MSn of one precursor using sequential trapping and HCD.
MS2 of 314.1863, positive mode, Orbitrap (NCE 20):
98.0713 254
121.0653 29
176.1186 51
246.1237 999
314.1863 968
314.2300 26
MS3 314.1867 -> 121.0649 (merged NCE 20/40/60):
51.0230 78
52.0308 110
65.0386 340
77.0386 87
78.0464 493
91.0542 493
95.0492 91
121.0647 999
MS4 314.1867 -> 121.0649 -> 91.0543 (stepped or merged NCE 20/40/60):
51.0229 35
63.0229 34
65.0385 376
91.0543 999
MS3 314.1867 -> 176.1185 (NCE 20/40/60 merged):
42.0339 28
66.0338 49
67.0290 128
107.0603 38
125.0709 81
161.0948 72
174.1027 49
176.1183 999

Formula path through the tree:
C18H24N3O2+ -(C10H15N3O)-> C8H9O+ -(CH2O)-> C7H7+
C18H24N3O2+ -(C8H10O2)-> C10H14N3+
Q: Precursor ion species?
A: [M+H]+
Q: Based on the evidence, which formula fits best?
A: C18H23N3O2
Q: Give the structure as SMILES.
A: COc1cccc(CC(=O)Nc2cnn(C3CCCC3)c2C)c1
